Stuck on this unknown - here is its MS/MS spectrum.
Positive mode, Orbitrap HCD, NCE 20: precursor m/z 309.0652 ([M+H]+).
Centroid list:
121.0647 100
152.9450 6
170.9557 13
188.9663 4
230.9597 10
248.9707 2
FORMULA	C12H12N4O4S
NAME	AR-A014418
SMILES	COc1ccc(CNC(=O)Nc2ncc([N+](=O)[O-])s2)cc1
